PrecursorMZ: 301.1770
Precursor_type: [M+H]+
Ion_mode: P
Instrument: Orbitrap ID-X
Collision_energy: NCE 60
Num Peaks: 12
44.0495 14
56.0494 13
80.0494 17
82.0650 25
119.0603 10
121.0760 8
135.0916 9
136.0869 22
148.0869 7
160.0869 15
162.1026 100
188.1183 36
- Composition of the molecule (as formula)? C15H20N6O
- Molecular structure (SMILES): Cc1nc(CN2CCN(c3ccc(C4CC4)nn3)CC2)no1
